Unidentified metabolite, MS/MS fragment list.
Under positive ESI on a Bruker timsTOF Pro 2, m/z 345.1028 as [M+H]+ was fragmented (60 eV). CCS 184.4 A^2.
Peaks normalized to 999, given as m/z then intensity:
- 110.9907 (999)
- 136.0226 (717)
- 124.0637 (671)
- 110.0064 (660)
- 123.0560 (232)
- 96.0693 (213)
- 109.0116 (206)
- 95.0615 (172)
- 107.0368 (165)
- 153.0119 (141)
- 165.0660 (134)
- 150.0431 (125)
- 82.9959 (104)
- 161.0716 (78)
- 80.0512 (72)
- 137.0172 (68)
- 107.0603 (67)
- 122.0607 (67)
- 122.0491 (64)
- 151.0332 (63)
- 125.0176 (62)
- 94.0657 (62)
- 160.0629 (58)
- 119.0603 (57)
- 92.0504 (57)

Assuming [M+H]+, what neutral mass results? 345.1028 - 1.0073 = 344.0955 Da.
Exam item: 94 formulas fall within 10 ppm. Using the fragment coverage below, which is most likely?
C13H17FN4O4S +0.2 ppm, 100%
C14H21N2O4PS -1.3 ppm, 100%
C15H21ClN2O3S -1.8 ppm, 100%
C16H16N4O3S +3.5 ppm, 100%
C8H12F4N8O3 -3.9 ppm, 93%
Tie-break: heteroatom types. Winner C16H16N4O3S (+3.5 ppm, RDBE 11); runner-up C13H17FN4O4S needs more element kinds.
Fragment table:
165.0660 C8H9N2O2+, loss of C8H8N2OS
153.0119 C6H5N2OS+, loss of C10H12N2O2
150.0431 C7H6N2O2+, loss of C9H11N2OS
124.0637 C6H8N2O+, loss of C10H9N2O2S
123.0560 C6H7N2O+, loss of C10H10N2O2S
96.0693 C5H8N2+, loss of C11H9N2O3S
95.0615 C5H7N2+, loss of C11H10N2O3S
Substructure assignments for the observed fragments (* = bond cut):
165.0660 *C(=O)Nc1ccc(OC)nc1C
153.0119 *c1nnc(-c2ccsc2)o1
Match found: C16H16N4O3S / COc1ccc(NC(=O)CCc2nnc(-c3ccsc3)o2)c(C)n1
